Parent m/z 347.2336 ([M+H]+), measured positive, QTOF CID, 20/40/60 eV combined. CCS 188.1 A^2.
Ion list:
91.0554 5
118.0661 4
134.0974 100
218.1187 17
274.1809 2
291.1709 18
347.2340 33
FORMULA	C20H30N2O3
SMILES	CN(C)C(C(=O)N1CCC(C(=O)OC(C)(C)C)CC1)c1ccccc1
